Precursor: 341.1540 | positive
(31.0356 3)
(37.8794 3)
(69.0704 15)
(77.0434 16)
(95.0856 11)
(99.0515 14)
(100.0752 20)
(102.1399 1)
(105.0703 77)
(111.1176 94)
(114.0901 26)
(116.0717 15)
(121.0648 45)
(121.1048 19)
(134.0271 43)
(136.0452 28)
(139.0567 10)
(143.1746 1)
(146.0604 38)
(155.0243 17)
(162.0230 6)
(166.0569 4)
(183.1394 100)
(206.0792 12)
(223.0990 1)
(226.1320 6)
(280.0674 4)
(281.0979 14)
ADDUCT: [M+H]+
NEUTRAL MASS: 340.1457
CANDIDATE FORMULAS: C9H21F5N6S (-0.4 ppm), C11H19F3N6O3 (-1.0 ppm), C16H24N2O4S (+3.1 ppm); 59 CHNOPSFCl formulas within 10 ppm
FORMULA: C16H24N2O4S
SMILES: CC(C)OCc1cccc(CNC(=O)N2CCS(=O)(=O)CC2)c1
INSTRUMENT: Bruker timsTOF Pro 2
COLLISION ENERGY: 40 eV
